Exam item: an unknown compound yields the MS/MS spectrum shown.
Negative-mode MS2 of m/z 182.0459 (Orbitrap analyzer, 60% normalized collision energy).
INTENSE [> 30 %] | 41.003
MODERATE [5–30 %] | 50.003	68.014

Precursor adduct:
[M-H]-
Mass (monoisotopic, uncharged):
183.0532
Ion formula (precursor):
C8H8NO4-
For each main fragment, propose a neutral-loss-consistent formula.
68.014 C3H2NO-, 50.003 C3N-, 41.003 C2HO-
Fragment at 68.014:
C3H2NO-
Which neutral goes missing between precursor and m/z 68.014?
C5H6O3
Provide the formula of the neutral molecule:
C8H9NO4
Total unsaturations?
5
Annotated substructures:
carboxylic acid
Suggested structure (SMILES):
CC1(c2nocc2C(=O)O)COC1
Which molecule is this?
3-(3-methyloxetan-3-yl)-1,2-oxazole-4-carboxylic acid
